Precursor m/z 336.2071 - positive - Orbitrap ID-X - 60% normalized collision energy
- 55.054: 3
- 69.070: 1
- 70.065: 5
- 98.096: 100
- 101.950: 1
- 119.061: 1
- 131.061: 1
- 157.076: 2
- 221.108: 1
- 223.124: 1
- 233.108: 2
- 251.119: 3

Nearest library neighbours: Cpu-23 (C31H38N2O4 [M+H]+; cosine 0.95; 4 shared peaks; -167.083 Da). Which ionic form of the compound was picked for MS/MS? [M+H]+. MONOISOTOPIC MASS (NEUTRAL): 335.1998. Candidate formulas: C21H25N3O (+0.2 ppm), C13H27ClFN7 (-0.7 ppm), C13H29N5O3S (+2.1 ppm), C18H26FN3O2 (-3.2 ppm), C14H22FN9 (+4.8 ppm); 10 CHNOPSFCl formulas within 5 ppm. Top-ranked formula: C21H25N3O. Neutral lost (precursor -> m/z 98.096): C15H14N2O. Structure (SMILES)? c1cccc2nc(CN3CCCCC3)n(CCOc3ccccc3)c12.
